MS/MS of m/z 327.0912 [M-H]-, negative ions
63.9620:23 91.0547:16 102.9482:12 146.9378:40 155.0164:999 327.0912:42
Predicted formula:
C16H16N4O2S
Give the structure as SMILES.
Cc1ccc(S(=O)(=O)Nn2nnc(-c3ccccc3)c2C)cc1
Molecule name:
4-methyl-N-(5-methyl-4-phenyl-1H-1,2,3-triazol-1-yl)benzenesulfonamide
Instrument:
Orbitrap ID-X
Energy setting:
30% (normalized)
